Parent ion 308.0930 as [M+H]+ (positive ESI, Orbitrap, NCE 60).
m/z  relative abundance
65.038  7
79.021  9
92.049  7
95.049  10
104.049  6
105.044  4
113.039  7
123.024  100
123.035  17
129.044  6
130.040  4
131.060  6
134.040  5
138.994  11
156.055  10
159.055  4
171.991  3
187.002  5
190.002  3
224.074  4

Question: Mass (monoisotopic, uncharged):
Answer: 307.0869
Question: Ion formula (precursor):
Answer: C16H11FN5O+
Question: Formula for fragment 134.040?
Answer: C8H5FN+
Question: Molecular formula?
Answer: C16H10FN5O
Question: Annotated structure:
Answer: c1(-n2nnnc2-c2cnoc2-c2ccccc2F)ccccc1
